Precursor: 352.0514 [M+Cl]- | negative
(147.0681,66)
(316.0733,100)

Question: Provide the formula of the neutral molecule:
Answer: C17H16ClNO3
Question: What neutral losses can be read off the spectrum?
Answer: ClH (hydrogen chloride) to 316.0733
Question: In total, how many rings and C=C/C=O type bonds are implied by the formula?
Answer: 10
Question: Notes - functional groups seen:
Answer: ester, amide, benzene ring, aryl chloride
Question: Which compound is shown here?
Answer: 2-chlorobenzyl 4-(propionylamino)benzoate
Question: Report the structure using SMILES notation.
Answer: CCC(=O)Nc1ccc(C(=O)OCc2ccccc2Cl)cc1
Question: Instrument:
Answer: Orbitrap ID-X
Question: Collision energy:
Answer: NCE 15/20/60 merged
